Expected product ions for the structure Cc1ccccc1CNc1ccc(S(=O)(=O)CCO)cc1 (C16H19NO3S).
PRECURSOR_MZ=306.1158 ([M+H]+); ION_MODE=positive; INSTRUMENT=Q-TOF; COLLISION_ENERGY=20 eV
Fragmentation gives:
197.1204;1.00
105.0707;0.22
214.0539;0.21
306.1151;0.06
104.0628;0.05
196.1117;0.03
242.1528;0.02
